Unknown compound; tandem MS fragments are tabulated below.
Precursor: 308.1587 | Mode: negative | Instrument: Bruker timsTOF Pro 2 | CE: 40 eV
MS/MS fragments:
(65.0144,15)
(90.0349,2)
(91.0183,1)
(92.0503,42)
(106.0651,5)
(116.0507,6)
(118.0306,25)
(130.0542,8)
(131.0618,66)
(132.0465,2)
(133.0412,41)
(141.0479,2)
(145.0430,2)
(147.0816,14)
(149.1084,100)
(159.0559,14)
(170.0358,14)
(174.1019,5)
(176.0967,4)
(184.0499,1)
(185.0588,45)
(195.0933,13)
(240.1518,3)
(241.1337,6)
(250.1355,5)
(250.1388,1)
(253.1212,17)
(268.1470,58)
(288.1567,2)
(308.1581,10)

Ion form [M-H]-; neutral M computed as 308.1587 + 1.0073 = 309.1660.
19 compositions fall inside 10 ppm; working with C16H21F2N3O (+2.3 ppm; RDBE 7).
Annotated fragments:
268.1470 C16H18N3O-, loss of F2H2
185.0588 C10H7N3O-, loss of C6H13F2
149.1084 C9H13N2-, loss of C7H7F2NO
131.0618 C8H7N2-, loss of C8H13F2NO
92.0503 C6H6N-, loss of C10H14F2N2O
Substructures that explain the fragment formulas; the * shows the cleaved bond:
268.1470 *C(*)C12CC1CN(C(=O)c1cc(C3CCCCC3)n[nH]1)C2
149.1084 *c1cc(C2CCCCC2)n[nH]1
Assigned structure O=C(c1cc(C2CCCCC2)n[nH]1)N1CC2CC2(C(F)F)C1; molecular formula C16H21F2N3O.
Exact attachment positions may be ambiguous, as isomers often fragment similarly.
